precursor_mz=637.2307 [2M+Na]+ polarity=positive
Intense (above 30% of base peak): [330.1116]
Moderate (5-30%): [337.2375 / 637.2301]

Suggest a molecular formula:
C16H18FNO4
Assign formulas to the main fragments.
330.1116 C16H18FNNaO4+
MS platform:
Bruker timsTOF Pro 2
Which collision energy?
20 eV
Collision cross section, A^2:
244.5
